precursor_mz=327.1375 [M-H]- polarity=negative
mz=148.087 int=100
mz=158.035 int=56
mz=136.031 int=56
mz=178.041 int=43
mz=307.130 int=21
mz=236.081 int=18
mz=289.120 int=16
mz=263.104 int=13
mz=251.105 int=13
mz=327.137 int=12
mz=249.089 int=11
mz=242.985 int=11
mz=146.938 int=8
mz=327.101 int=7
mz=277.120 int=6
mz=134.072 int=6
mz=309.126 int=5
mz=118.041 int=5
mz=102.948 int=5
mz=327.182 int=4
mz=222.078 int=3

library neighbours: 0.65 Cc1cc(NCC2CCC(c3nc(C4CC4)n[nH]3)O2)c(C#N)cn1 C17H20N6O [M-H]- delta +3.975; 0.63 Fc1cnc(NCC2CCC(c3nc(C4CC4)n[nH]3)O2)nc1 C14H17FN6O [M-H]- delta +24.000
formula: C16H17FN6O
neutral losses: FH (hydrogen fluoride) to 307.130
groups: nitrile; pyridine; aryl fluoride
smiles: N#Cc1cnc(NCC2CCC(c3nc(C4CC4)n[nH]3)O2)c(F)c1
instrument: Orbitrap ID-X
collision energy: NCE 30%
